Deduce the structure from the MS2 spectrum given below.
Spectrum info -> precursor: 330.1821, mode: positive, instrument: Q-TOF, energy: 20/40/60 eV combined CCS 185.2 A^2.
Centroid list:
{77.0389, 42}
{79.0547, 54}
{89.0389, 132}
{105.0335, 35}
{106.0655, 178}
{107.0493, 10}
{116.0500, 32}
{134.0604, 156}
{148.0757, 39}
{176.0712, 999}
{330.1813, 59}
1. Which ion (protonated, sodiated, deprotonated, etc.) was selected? [M+H]+
2. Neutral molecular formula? C18H23N3O3
3. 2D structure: C=CCN1CCC(N(C)C(=O)c2ccc(CNC(C)=O)cc2)C1=O
